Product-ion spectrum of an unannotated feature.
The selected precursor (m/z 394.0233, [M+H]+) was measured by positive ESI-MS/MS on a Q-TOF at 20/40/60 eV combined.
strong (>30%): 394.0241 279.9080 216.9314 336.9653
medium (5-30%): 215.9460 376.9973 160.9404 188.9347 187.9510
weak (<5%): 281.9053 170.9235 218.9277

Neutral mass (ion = [M+H]+): 394.0233 - 1.0073 = 393.0160 Da.
Elemental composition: C13H17BrFN3O3S, +0.6 ppm, RDBE 6.
Major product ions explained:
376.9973 C13H15BrFN2O3S+, loss of ammonia (H3N)
336.9653 C10H11BrFN2O3S+, loss of C3H7N
279.9080 C7H4BrFNO3S+, loss of C6H14N2
215.9460 C7H4BrFNO+, loss of C6H14N2O2S
187.9510 C6H4BrFN+, loss of C7H14N2O3S
170.9235 C6HBrF+, loss of C7H17N3O3S
Compound: CC1CN(C(=O)c2cc(F)cc(S(N)(=O)=O)c2Br)CC(C)N1; Formula: C13H17BrFN3O3S
